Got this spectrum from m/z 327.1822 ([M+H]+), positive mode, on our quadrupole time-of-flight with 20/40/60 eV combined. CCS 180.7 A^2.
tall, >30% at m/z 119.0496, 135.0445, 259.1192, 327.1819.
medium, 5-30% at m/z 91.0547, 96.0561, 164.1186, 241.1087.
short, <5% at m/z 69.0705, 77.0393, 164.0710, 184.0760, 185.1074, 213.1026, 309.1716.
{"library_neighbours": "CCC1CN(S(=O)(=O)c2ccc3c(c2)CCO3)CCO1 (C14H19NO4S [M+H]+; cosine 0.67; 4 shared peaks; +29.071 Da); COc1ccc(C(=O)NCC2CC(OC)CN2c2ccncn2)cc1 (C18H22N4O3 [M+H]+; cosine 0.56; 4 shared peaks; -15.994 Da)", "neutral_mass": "326.1743", "candidate_formulas": "C18H22N4O2 (+2.0 ppm), C18H30OS2 (+3.4 ppm), C13H20F2N8 (-9.1 ppm); 33 CHNOPSFCl formulas within 10 ppm", "formula": "C18H22N4O2", "fragments": "259.1192 C13H15N4O2+; 241.1087 C13H13N4O+; 164.1186 C9H14N3+; 164.0710 C9H10NO2+; 135.0445 C8H7O2+; 119.0496 C8H7O+; 96.0561 C4H6N3+; 91.0547 C7H7+", "diagnostic_ions": "91.0547 = benzyl/tropylium; 77.0393 = phenyl", "smiles": "CC1CC(n2nnc3c2CN(Cc2cccc(C(=O)O)c2)CC3)C1"}
